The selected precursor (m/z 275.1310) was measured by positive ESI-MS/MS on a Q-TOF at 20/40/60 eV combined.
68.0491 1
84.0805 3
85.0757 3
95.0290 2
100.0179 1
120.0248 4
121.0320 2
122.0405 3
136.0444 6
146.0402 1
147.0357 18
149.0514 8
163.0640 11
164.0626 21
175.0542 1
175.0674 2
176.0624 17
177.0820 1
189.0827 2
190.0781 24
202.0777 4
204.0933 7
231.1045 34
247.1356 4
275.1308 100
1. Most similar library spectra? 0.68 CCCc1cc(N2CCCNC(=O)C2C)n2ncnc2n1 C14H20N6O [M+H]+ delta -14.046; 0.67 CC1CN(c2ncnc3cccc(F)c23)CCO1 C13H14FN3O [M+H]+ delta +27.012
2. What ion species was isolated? [M+H]+
3. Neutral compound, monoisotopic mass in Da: 274.1230
4. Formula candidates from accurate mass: C6H17ClF2N8 (+1.6 ppm), C14H15FN4O (+2.7 ppm), C13H20ClFN2O (-4.0 ppm), C9H15F5N4 (+7.4 ppm), C7H12F2N10 (+8.3 ppm); 21 CHNOPSFCl formulas within 10 ppm
5. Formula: C14H15FN4O
6. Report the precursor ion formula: C14H16FN4O+
7. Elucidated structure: CC1C(=O)NCCCN1c1ncnc2ccc(F)cc12
